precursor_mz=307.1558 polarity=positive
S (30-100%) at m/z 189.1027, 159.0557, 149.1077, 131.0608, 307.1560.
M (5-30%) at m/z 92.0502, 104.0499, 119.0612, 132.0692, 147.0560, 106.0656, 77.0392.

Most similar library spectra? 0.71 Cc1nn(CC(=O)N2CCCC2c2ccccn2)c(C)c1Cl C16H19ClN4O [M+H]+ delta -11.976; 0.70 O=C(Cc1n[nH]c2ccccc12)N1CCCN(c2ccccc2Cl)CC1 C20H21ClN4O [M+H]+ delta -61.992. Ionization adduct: [M+H]+. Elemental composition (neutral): C18H18N4O. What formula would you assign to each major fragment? 189.1027 C11H13N2O+; 159.0557 C9H7N2O+; 149.1077 C9H13N2+; 131.0608 C8H7N2+; 92.0502 C6H6N+. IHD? 12. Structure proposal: O=C(Cn1cnc2ccccc21)N(Cc1ccccn1)C1CC1. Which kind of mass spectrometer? Bruker timsTOF Pro 2. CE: stepped 20/40/60 eV. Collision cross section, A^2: 173.8.
